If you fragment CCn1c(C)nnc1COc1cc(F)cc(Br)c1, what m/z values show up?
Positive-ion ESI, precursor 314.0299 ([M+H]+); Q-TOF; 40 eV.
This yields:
(96.0564 2%)
(97.0638 99%)
(98.0713 10%) <C4H8N3+>
(110.0719 5%)
(124.0875 95%) <C6H10N3+>
(125.0952 100%)
Collision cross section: 165.4
